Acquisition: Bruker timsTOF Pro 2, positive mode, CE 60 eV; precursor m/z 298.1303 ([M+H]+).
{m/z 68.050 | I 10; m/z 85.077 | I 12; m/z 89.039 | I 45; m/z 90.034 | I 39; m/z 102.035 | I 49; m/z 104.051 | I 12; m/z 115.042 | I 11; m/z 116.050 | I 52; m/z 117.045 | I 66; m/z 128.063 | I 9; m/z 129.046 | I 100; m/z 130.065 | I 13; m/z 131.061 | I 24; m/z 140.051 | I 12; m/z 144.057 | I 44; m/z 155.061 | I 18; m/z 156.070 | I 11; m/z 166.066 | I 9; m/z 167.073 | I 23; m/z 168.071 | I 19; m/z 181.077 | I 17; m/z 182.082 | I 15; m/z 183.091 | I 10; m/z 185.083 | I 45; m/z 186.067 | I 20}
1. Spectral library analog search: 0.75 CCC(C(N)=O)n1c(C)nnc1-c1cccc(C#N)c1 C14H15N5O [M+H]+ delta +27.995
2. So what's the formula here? C15H15N5O2
3. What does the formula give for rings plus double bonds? 11
4. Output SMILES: Cc1nnc2c3ccccc3c(N3CCCC3C(=O)O)nn12
